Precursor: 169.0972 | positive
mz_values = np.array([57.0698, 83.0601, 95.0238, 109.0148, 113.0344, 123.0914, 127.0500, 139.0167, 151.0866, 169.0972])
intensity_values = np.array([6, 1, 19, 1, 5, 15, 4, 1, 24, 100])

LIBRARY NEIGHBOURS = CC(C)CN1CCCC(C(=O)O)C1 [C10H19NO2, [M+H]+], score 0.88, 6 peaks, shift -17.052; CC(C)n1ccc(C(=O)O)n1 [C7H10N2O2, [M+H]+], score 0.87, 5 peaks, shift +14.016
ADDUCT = [M+H]+
NEUTRAL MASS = 168.0899
CANDIDATE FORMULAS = C8H12N2O2 (+0.3 ppm)
FORMULA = C8H12N2O2
PRECURSOR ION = C8H13N2O2+
GROUPS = carboxylic acid, pyrazole
SMILES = CC(C)Cn1ccc(C(=O)O)n1
NAME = 1-ISOBUTYL-1H-PYRAZOLE-3-CARBOXYLIC ACID
INSTRUMENT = Orbitrap ID-X
COLLISION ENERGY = NCE 20
